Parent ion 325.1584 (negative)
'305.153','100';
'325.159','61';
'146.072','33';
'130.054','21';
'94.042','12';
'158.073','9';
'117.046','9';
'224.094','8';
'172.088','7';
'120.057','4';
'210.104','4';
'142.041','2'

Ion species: [M-H]-
Give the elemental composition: C17H19FN6
How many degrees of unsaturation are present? 11
Please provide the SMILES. FC1CC(CNCc2cccc3cn[nH]c23)N(c2cccnn2)C1
MS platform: Bruker timsTOF Pro 2
Energy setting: 20/40/60 eV combined
Collision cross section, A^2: 173.8
